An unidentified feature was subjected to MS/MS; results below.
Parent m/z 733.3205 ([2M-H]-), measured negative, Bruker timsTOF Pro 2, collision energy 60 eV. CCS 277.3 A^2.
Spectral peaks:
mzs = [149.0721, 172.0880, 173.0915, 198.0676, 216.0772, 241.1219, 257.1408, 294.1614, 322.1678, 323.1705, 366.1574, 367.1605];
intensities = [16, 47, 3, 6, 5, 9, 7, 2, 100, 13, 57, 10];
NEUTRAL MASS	367.1644
PRECURSOR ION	C38H41N10O6-
FORMULA	C19H21N5O3
RDBE	12
NAME	5-methyl-1-{3-[2-(1,3,5-trimethyl-1H-pyrazol-4-yl)acetamido]phenyl}-1H-pyrazole-4-carboxylic acid
SMILES	c1cc(NC(=O)Cc2c(C)nn(C)c2C)cc(-n2ncc(C(=O)O)c2C)c1
